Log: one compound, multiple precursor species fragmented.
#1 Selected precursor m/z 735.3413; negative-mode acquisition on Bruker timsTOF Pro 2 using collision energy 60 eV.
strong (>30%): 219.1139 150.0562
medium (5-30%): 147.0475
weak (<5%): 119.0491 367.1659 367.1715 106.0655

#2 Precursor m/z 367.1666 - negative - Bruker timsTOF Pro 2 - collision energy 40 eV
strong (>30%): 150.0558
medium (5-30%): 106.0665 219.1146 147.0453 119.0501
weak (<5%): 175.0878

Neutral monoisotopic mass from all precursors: 368.1743 from 735.3413 as [2M-H]-, 368.1739 from 367.1666 as [M-H]-.
{"formula": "C21H24N2O4", "fragments": "from the [M-H]- precursor, 219.1146 C12H15N2O2-; 175.0878 C10H11N2O-; 147.0453 C9H7O2-; 119.0501 C8H7O-; 106.0665 C7H8N-", "smiles": "Cc1c(NC(=O)CCc2ccccc2O)cccc1C(=O)N1CCOCC1"}
